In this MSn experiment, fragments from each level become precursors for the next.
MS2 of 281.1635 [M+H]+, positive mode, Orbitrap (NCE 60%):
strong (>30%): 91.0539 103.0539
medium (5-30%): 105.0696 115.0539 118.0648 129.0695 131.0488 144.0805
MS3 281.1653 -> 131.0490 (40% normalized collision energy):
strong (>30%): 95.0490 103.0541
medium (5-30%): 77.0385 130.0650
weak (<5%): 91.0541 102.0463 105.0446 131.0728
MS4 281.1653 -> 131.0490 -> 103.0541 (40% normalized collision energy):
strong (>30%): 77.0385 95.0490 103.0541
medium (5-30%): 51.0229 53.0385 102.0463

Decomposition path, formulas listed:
C18H21N2O+ -(C9H14N2)-> C9H7O+ -(CO)-> C8H7+
1. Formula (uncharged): C18H20N2O
2. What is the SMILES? NCCN(Cc1ccccc1)C(=O)C1Cc2ccccc21
